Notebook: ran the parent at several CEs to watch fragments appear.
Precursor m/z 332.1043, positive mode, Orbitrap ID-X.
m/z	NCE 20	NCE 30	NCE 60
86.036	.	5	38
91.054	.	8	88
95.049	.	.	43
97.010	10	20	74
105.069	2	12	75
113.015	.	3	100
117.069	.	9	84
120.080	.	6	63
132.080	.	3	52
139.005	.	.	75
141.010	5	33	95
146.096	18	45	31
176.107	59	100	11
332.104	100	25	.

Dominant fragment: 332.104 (C18H19ClNO3+) at low energy, 113.015 (C6H6Cl+) at high energy.
Adduct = [M+H]+
Fragments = 176.107 C11H14NO+, 146.096 C10H12N+, 141.010 C7H6ClO+, 132.080 C9H10N+, 120.080 C8H10N+, 117.069 C9H9+, 113.015 C6H6Cl+, 105.069 C8H9+
Formula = C18H18ClNO3
Smiles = O=C(COc1ccc(Cl)cc1)N1CCOC(c2ccccc2)C1
